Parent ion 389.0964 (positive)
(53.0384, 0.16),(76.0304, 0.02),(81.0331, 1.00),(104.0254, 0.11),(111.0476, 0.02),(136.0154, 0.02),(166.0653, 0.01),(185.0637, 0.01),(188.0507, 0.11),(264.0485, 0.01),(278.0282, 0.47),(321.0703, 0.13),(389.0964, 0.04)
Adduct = [M+H]+
Candidate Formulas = C19H17FN2O4S (-0.5 ppm), C11H21N2O11P (+2.1 ppm), C14H21ClN6OS2 (-4.0 ppm); 97 CHNOPSFCl formulas within 5 ppm
Formula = C19H17FN2O4S
Smiles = CN(Cc1ccco1)C(=O)c1cccc(S(=O)(=O)Nc2ccccc2F)c1
Instrument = Orbitrap ID-X
Collision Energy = merged NCE 15/20/60
